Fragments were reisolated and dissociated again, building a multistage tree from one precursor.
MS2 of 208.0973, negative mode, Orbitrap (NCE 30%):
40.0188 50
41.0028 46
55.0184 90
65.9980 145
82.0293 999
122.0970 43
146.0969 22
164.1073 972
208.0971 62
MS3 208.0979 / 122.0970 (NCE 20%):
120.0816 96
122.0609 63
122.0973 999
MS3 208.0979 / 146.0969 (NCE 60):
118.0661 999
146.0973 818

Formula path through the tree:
C11H14NO3-, minus C3H2O3 gives C8H12N-
C11H14NO3-, minus CH2O3 gives C10H12N-
{"adduct": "[M-H]-", "formula": "C11H15NO3", "smiles": "Cc1onc(C2CCCCC2)c1C(=O)O"}
